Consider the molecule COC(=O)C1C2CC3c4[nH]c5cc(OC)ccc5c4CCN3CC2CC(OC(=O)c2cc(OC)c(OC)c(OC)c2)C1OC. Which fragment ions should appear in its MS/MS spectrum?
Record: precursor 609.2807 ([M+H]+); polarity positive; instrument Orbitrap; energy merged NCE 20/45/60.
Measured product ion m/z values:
big peaks [>30%]	174.0913 [C11H12NO+]	195.0651 [C10H11O4+]
mid-size peaks [5-30%]	131.0728 [C9H9N+]	139.0751 [C8H11O2+]	143.0728 [C10H9N+]	152.0466 [C8H8O3+]	159.0677 [C10H9NO+]	192.1018 [C11H14NO2+]	236.1282 [C13H18NO3+]	397.2118 [C23H29N2O4+]	609.2797 [C33H41N2O9+]
small peaks [<5%]	160.0756 [C10H10NO+]	167.0702 [C9H11O3+]	188.1070 [C12H14NO+]	224.1278 [C12H18NO3+]	365.1852 [C22H25N2O3+]
